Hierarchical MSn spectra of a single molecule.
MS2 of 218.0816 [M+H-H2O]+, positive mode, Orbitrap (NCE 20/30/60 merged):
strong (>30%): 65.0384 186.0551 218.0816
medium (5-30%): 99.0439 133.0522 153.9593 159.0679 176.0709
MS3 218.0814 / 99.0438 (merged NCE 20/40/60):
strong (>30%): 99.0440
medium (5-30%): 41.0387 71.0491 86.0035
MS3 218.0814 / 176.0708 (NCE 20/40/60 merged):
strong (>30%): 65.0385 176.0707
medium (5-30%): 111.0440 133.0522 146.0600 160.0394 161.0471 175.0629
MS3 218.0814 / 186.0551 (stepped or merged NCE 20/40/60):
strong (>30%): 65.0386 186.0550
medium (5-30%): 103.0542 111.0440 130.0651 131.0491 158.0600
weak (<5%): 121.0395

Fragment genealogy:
C12H12NO3+, minus C7H5NO gives C5H7O2+
C12H12NO3+, minus C2H2O gives C10H10NO2+
C12H12NO3+, minus CH4O gives C11H8NO2+
State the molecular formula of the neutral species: C12H13NO4. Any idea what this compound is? 3-(4-HYDROXYPHENYL)-4,5-DIHYDRO-5-ISOXAZOLE-ACETIC ACID METHYL ESTER. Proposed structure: O(C)C(=O)CC1CC(c2ccc(O)cc2)=NO1.
